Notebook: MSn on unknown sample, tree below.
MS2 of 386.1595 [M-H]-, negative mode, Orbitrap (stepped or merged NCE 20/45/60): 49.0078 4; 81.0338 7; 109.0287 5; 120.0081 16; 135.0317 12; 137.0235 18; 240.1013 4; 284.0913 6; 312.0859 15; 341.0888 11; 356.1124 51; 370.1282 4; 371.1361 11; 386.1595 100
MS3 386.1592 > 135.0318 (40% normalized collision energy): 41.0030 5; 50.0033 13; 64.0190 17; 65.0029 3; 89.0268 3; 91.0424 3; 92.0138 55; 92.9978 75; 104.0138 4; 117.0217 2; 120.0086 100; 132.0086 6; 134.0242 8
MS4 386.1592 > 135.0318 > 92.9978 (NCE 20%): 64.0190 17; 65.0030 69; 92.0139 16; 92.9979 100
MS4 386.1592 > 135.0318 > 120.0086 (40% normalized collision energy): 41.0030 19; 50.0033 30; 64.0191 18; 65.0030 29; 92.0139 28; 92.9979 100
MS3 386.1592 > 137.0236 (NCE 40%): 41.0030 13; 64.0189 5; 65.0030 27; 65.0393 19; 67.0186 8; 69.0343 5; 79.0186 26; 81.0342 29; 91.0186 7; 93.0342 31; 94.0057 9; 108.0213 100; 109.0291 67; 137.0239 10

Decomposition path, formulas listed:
C21H24NO6- -(C14H19O4)-> C7H5NO2- -(C2H4N)-> C5HO2-
C21H24NO6- -(C14H19O4)-> C7H5NO2- -(CH3)-> C6H2NO2-
So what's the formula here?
C21H25NO6
Elucidated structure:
COc1cc(C(=O)Nc2ccc(C(=O)OCC(C)C)cc2)cc(OC)c1OC
What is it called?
Isobutyl 4-(3,4,5-trimethoxybenzamido)benzoate
